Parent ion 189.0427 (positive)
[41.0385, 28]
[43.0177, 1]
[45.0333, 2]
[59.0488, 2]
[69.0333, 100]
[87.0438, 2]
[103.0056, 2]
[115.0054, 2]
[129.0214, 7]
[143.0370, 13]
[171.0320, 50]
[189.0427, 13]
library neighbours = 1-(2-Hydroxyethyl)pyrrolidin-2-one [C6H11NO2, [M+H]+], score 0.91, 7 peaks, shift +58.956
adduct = [M+H]+
neutral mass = 188.0353
formula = C7H9ClN2O2
precursor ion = C7H10ClN2O2+
fragments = 171.0320 C7H8ClN2O+, 69.0333 C4H5O+, 41.0385 C3H5+
groups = carboxylic acid, pyrazole, aryl chloride
smiles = C(C)(Cn1cc(Cl)cn1)C(=O)O
instrument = Orbitrap ID-X, MSn scans merged into one pseudo-MS2
collision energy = merged NCE 20/30/40/60
